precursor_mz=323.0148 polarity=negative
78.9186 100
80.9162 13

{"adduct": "[M-H]-", "formula": "C12H13BrN4O2", "fragments": "78.9186 Br-", "smiles": "Brc1cc(C(=O)NCc2ncnn2C)ccc1OC", "instrument": "Bruker timsTOF Pro 2", "collision_energy": "60 eV", "ccs": "167.6"}
